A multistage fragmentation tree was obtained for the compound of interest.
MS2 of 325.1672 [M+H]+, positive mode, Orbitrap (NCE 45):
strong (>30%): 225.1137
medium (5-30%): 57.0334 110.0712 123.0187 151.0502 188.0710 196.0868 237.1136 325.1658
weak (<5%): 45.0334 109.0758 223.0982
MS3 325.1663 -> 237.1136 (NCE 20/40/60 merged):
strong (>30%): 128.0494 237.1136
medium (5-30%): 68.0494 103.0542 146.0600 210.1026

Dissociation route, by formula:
C17H26ClN2O2+ -(C4H8O2)-> C13H18ClN2+
Molecular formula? C17H25ClN2O2. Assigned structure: CC(C)CNC(=O)N1CCC(C(O)c2ccc(Cl)cc2)CC1.
